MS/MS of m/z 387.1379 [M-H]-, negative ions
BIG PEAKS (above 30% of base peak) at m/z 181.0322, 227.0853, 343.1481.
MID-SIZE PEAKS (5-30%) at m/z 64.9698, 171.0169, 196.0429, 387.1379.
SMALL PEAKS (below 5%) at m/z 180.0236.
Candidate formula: C20H24N2O4S
Identify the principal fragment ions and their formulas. 343.1481 C19H23N2O2S-, 227.0853 C10H15N2O2S-, 196.0429 C9H10NO2S-, 181.0322 C9H9O2S-, 64.9698 HO2S-
Losses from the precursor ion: CO2 (carbon dioxide) to 343.1481
Top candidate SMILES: CN(C)C(CNS(=O)(=O)c1cc(C(=O)O)cc2c1CCC2)c1ccccc1
Instrument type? Orbitrap ID-X
Collision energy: 30% (normalized)
